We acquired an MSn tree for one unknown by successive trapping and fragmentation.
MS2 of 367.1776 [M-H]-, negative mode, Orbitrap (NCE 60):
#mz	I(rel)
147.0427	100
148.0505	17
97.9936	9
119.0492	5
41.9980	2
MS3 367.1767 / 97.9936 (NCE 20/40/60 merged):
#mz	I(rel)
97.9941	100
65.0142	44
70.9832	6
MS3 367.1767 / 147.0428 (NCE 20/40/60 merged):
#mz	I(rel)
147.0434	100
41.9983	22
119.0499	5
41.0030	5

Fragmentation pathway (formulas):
C20H23N4O3-, minus C13H18NO2 gives C7H5N3O-
Empirical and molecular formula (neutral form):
C20H24N4O3
Suggested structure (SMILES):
CC(C)(C)NC(=O)COc1ccc(CNc2ccc3[nH]c(=O)[nH]c3c2)cc1
